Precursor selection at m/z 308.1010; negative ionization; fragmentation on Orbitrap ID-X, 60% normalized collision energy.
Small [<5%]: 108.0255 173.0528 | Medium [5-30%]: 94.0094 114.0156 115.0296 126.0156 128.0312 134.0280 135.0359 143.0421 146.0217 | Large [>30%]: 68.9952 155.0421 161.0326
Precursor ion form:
[M-H]-
Exact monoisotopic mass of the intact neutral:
309.1089
Formula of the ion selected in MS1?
C15H13F3N3O-
For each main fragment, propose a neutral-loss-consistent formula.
161.0326 C6H4F3N2-; 155.0421 C7H5F2N2-; 146.0217 C6H3F3N-; 135.0359 C7H4FN2-; 134.0280 C7H3FN2-; 128.0312 C6H4F2N-; 126.0156 C6H2F2N-; 68.9952 CF3-
m/z 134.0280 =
C7H3FN2-
Proposed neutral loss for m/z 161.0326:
C9H9NO
Suggest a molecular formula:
C15H14F3N3O
Unsaturation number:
9
Annotated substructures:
amide, benzene ring, pyridine, trifluoromethyl
Translate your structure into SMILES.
O=C(CNc1ccc(C(F)(F)F)cn1)NCc1ccccc1
